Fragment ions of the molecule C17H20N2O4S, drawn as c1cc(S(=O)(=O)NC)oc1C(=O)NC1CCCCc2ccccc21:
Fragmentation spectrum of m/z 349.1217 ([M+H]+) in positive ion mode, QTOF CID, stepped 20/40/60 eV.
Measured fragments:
s, over 30%	145.102 [C11H13+]
m, 5 to 30%	205.028,117.071 [C9H9+],91.055 [C7H7+],173.986 [C5H4NO4S+],130.079 [C10H10+],105.071 [C8H9+]
w, up to 5%	115.055 [C9H7+],143.086 [C11H11+],116.063 [C9H8+],129.070 [C10H9+]
CCS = 181.9
